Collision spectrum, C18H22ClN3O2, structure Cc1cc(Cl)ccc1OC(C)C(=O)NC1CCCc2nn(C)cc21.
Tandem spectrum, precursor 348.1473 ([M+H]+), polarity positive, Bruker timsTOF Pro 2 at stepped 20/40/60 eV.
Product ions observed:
Abundant (30-100%) | 348.1480 [C18H23ClN3O2+]; 135.0924 [C8H11N2+]; 136.0883
Less abundant (5-30%) | 150.1033 [C8H12N3+]; 178.0993; 207.1377; 192.1141; 164.0831; 163.0873 [C9H11N2O+]
Low abundance (0-5%) | 94.0656 [C6H8N+]; 149.0714 [C8H9N2O+]; 123.0924 [C7H11N2+]; 121.0764 [C7H9N2+]; 133.0765 [C8H9N2+]
Ion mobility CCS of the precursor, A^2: 174.9
